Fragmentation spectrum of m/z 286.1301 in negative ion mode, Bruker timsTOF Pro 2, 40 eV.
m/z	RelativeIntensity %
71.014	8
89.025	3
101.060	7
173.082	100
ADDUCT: [M-H]-
NEUTRAL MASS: 287.1369
FORMULA: C13H21NO6
FRAGMENTS: 173.082 C8H13O4-, 101.060 C5H9O2-, 89.025 C3H5O3-, 71.014 C3H3O2-
RDBE: 4
SMILES: CC(OCC1CCCO1)C(=O)N1CCOCC1C(=O)O
